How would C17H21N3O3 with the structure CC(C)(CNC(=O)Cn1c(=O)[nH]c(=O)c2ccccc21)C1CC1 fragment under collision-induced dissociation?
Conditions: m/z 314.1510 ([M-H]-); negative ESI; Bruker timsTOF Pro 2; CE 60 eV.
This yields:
77.0393   102 "C6H5-", 92.0490   69 "C6H6N-", 104.0498   60 "C7H6N-", 132.0450   205, 137.1081   56, 145.0403   999 "C8H5N2O-", 147.0549   141 "C8H7N2O-", 161.0280   63, 161.0355   442 "C8H5N2O2-", 173.0404   49, 175.0542   70
CCS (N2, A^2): 174.9
